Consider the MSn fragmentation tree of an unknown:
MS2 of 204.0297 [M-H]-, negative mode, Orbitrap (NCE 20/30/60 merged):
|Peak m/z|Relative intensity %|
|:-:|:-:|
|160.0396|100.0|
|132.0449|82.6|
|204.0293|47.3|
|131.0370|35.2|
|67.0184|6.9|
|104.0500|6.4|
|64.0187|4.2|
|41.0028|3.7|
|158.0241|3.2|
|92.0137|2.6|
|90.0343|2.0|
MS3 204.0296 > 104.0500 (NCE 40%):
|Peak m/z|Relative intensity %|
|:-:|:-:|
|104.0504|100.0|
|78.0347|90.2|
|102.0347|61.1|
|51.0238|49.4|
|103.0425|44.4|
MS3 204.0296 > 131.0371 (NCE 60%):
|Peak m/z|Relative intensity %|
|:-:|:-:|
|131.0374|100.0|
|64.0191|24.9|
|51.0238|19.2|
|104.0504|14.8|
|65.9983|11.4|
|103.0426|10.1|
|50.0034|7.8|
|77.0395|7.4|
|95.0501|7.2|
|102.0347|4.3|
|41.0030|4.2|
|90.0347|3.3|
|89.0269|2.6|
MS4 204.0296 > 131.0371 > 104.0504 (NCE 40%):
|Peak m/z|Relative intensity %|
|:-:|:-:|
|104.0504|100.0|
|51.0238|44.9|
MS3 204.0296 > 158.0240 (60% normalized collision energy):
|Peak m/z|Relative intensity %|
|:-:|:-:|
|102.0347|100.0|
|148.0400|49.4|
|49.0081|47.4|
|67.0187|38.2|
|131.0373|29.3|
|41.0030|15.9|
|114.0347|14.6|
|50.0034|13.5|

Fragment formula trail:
C10H6NO4- -(C2HO3)-> C8H5NO-
C10H6NO4- -(CH2O2)-> C9H4NO2-
formula	C10H7NO4
smiles	O=C(O)c1ccc(-c2ccco2)[nH]c1=O
